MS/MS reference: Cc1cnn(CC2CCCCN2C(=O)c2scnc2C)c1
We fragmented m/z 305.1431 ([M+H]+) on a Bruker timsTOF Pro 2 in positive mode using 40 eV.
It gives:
S (above 30% of base peak) | 126.001 [C5H4NOS+] 151.087 223.090 [C11H15N2OS+]
M (5-30%) | 82.065 [C5H8N+] 98.096 [C6H12N+] 112.022 136.087 [C7H10N3+]
W (below 5%) | 68.049 [C4H6N+] 98.006 [C4H4NS+] 225.085 225.090
